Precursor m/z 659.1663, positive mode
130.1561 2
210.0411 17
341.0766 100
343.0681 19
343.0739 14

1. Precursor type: [2M+Na]+
2. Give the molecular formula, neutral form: C15H15ClN4O2
3. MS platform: Bruker timsTOF Pro 2
4. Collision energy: 40 eV
5. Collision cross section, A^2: 233.6
